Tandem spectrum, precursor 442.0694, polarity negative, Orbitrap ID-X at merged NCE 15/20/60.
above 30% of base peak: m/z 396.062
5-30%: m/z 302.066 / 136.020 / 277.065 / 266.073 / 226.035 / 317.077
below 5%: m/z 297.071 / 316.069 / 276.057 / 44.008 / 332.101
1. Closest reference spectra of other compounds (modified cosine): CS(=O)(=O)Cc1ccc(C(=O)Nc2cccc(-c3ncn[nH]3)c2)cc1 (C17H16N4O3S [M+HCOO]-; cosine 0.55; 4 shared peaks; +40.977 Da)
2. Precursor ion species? [M+HCOO]-
3. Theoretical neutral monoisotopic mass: 397.0708
4. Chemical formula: C17H14F3N3O3S
5. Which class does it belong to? Pyrazoles
6. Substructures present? methoxy, sulfonamide, benzene ring, pyrazole, aryl fluoride
7. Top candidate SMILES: COc1ccc(-c2cc(C(F)F)nn2-c2ccc(S(N)(=O)=O)cc2)cc1F
8. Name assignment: Deracoxib
